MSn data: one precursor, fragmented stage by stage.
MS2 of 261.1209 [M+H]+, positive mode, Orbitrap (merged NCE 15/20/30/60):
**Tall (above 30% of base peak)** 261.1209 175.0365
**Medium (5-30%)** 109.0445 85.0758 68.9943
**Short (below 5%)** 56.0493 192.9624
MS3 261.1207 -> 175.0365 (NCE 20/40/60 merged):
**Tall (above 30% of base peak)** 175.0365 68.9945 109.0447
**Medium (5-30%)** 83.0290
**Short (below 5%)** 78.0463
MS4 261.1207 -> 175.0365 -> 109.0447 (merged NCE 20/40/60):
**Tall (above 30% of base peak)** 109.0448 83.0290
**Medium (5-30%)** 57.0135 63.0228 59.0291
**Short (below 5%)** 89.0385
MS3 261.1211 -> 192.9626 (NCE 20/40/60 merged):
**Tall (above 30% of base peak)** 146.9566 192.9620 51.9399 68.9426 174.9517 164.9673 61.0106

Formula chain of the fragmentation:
C12H16F3N2O+ -(C4H10N2)-> C8H6F3O+
1. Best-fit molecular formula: C12H15F3N2O
2. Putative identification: 1-[4-(trifluoromethoxy)benzyl]piperazine
3. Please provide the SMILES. FC(F)(F)Oc1ccc(CN2CCNCC2)cc1
